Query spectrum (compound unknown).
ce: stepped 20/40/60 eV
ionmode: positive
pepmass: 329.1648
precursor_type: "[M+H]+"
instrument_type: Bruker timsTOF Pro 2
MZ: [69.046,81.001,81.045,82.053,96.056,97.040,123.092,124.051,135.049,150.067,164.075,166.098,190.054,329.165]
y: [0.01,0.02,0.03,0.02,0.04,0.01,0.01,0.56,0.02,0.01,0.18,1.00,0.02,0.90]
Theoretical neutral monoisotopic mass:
328.1569
Annotated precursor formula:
C14H25N4O3S+
For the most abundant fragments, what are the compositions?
166.098 C8H12N3O+, 164.075 C6H14NO2S+, 124.051 C5H6N3O+
Looking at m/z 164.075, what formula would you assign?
C6H14NO2S+
How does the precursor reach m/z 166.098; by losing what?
C6H13NO2S
Molecular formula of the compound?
C14H24N4O3S
Rings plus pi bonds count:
5
Does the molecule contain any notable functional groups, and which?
urea, pyrazole
Suggested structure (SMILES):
CC1CN(C(=O)Nc2cn(C)nc2C(C)C)CCS(=O)(=O)C1
